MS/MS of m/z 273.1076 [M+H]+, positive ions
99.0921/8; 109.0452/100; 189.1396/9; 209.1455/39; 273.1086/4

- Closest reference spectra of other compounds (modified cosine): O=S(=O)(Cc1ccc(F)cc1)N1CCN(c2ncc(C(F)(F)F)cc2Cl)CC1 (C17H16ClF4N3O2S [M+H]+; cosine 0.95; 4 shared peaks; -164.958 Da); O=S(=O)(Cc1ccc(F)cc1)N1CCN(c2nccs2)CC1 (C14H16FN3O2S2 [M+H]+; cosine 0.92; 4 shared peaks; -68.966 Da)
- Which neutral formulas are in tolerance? C20H13F (+0.7 ppm), C9H18F2N2O3S (-1.1 ppm), C12H17FN2O2S (+3.1 ppm), C8H17FN2O7 (-6.1 ppm), C15H16N2OS (+7.3 ppm); 29 CHNOPSFCl formulas within 10 ppm
- Identify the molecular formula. C12H17FN2O2S
- Annotate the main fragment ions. 109.0452 C7H6F+; 99.0921 C5H11N2+
- Propose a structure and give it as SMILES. CC1CN(S(=O)(=O)Cc2ccc(F)cc2)CCN1
- MS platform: Bruker timsTOF Pro 2
- Collision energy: 20 eV
- Collision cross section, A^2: 160.2
